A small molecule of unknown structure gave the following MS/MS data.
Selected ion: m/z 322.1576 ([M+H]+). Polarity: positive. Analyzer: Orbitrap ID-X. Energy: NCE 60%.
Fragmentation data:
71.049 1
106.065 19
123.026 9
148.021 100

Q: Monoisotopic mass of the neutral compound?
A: 321.1511
Q: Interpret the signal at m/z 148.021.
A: C8H6NS+
Q: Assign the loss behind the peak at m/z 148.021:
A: C8H18N2O2
Q: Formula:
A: C16H23N3O2S
Q: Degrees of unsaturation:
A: 7
Q: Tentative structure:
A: CCCC(=O)NC(=S)Nc1ccc(CN2CCOCC2)cc1
